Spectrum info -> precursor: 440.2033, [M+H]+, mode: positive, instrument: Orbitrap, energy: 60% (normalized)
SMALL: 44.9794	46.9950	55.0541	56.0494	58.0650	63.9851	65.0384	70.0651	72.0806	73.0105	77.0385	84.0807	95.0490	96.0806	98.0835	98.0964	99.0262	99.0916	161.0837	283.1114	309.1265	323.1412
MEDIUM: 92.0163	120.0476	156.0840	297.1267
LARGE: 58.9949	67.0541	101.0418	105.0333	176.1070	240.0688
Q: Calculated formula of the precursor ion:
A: C21H34N3O3S2+
Q: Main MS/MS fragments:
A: 240.0688 C11H14NO3S+, 176.1070 C11H14NO+, 105.0333 C7H5O+, 101.0418 C5H9S+, 58.9949 C2H3S+
Q: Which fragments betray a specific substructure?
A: 105.0333 = benzoyl
Q: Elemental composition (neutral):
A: C21H33N3O3S2
Q: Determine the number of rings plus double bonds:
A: 7
Q: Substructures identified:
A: amide, tertiary amine, sulfonamide, thioether, benzene ring
Q: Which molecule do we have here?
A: N,N-diethyl-4-[4-(thian-4-yl)-1,4-diazepane-1-carbonyl]benzene-1-sulfonamide
Q: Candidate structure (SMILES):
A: CCN(CC)S(=O)(=O)c1ccc(C(=O)N2CCCN(C3CCSCC3)CC2)cc1
